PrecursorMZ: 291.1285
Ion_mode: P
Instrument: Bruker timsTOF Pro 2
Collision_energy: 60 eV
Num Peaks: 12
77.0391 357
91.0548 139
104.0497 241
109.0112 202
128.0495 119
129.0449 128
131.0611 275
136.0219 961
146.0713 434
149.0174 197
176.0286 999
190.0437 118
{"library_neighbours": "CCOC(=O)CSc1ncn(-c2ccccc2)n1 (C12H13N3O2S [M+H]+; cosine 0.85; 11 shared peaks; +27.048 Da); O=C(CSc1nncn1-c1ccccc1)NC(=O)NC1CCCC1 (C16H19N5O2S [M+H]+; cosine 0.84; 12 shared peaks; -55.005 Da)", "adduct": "[M+H]+", "candidate_formulas": "C19H15FN2 (-2.4 ppm), C14H18N4OS (+3.8 ppm), C15H19N2O2P (+9.7 ppm); 29 CHNOPSFCl formulas within 10 ppm", "formula": "C14H18N4OS", "diagnostic_ions": "77.0391 = phenyl", "groups": "amide, thioether, benzene ring", "smiles": "N(CC(C)C)C(=O)CSc1nncn1-c1ccccc1", "name": "N-(2-methylpropyl)-2-[(4-phenyl-4H-1,2,4-triazol-3-yl)sulfanyl]acetamide"}
